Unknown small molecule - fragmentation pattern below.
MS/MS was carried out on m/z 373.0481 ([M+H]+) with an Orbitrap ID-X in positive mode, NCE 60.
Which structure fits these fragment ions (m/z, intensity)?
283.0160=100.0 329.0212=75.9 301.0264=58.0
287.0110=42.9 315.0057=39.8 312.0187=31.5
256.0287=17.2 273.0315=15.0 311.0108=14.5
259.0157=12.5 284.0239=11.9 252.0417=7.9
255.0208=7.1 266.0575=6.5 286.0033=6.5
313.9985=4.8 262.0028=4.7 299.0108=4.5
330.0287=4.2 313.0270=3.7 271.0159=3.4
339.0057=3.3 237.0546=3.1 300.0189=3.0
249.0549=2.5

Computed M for [M+H]+: 373.0481 - 1.0073 = 372.0408
Formula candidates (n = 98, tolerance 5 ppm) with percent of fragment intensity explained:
C11H13N6O5PS +0.7 ppm, 96%
C12H12F4N2O5S +1.4 ppm, 97%
C19H13ClO6 +2.0 ppm, 99%
Since C19H13ClO6 explains more fragment intensity than any rival, it was chosen (+2.0 ppm, RDBE 13).
Peak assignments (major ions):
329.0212 C17H10ClO5+, loss of C2H4O
315.0057 C16H8ClO5+, loss of C3H6O
301.0264 C16H10ClO4+, loss of C3H4O2
287.0110 C15H8ClO4+, loss of C4H6O2
283.0160 C16H8ClO3+, loss of C3H6O3
Possible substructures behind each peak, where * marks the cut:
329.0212 *C1Oc2cc3oc4ccc(Cl)c(OC)c4c(=O)c3c(OC)c2C1*
287.0110 *c1cc2oc3ccc(Cl)c(OC)c3c(=O)c2c(OC)c1*
Natural-product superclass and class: Polyketides; Xanthones; Methyl xanthones
Which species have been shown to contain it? Aspergillus ustus
Identity: Austocystin A, C19H13ClO6, structure COc1c(Cl)ccc2oc3cc4c(c(OC)c3c(=O)c12)C1C=COC1O4.
